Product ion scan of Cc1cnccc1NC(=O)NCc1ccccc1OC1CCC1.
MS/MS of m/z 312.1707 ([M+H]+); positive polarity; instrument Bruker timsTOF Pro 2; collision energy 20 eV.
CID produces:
high (> 30 %): 109.0766 [C6H9N2+] 312.1715 [C18H22N3O2+]. mid (5–30 %): 135.0559 [C7H7N2O+] 161.0969 [C11H13O+].
Ion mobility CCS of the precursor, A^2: 180.8
